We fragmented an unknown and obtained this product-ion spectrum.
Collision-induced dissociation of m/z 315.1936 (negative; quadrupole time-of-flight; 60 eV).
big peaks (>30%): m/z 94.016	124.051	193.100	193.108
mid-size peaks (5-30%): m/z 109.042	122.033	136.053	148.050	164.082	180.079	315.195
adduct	[M-H]-
formula	C16H24N6O
rdbe	8
groups	amide; tertiary amine; imidazole
name	1-(1H-imidazole-5-carbonyl)-4-{[1-(propan-2-yl)-1H-imidazol-2-yl]methyl}-1,4-diazepane
smiles	O=C(c1cnc[nH]1)N1CCCN(Cc2nccn2C(C)C)CC1
